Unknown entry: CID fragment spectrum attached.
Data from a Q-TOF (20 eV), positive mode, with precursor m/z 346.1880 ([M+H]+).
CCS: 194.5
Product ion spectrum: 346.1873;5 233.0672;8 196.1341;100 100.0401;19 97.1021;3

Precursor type [M+H]+; M(neutral) = 346.1880 - 1.0073 = 345.1807 Da.
Got 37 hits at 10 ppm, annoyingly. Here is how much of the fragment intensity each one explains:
C17H23N5O3 +1.8 ppm, 100%
C15H28N3O4P -3.0 ppm, 100%
C16H27NO7 +5.7 ppm, 100%
Coverage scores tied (C17H23N5O3, C16H27NO7); formula set to C17H23N5O3 (+1.8 ppm, RDBE 9).
Annotated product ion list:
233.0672 C10H9N4O3+, loss of C7H15N
196.1341 C11H18NO2+, loss of C6H6N4O
100.0401 C4H6NO2+, loss of C13H18N4O
Substructures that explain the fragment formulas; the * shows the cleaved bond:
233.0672 *C(=O)CCC(=O)Nc1ccc2[nH]c(=O)[nH]c2n1
196.1341 *C(=O)CCC(=O)NC1CCCCCC1
The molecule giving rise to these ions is O=C(CCC(=O)NC1CCCCCC1)Nc1ccc2[nH]c(=O)[nH]c2n1 (C17H23N5O3).
